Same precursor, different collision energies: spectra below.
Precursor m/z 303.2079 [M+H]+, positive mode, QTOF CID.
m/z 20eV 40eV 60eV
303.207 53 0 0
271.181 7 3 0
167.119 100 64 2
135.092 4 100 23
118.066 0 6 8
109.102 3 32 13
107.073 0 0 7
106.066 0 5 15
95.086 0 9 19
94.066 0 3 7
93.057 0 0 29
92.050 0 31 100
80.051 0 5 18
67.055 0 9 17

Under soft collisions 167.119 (C9H15N2O+) leads; under hard collisions 92.050 (C6H6N+) leads.
1. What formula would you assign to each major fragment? 167.119 C9H15N2O+, 135.092 C8H11N2+, 109.102 C8H13+, 106.066 C7H8N+, 95.086 C7H11+, 92.050 C6H6N+, 80.051 C5H6N+, 67.055 C5H7+
2. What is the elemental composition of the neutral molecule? C18H26N2O2
3. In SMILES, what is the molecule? COCCN(Cc1ccccn1)C(=O)CC1CC2CCC1C2
